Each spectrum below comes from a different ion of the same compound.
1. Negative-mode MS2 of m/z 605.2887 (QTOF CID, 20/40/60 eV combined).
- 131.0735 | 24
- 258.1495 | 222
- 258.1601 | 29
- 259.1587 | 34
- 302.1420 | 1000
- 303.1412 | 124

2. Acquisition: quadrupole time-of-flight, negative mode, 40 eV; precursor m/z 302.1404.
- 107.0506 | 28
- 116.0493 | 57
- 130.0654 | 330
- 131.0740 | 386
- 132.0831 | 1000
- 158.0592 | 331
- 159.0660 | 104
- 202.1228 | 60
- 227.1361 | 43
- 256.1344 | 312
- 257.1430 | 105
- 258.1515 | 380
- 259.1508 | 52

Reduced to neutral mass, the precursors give 303.1480 from 605.2887 as [2M-H]-, 303.1477 from 302.1404 as [M-H]-.
- Elemental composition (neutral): C17H21NO4
- Which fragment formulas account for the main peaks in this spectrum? from the [2M-H]- precursor, 302.1420 C17H20NO4-; 258.1495 C16H20NO2-
- What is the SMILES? N(C(=O)CCC1CCCO1)c1ccc(C2CC2C(=O)O)cc1
- Name: rac-(1R,2R)-2-{4-[3-(oxolan-2-yl)propanamido]phenyl}cyclopropane-1-carboxylic acid
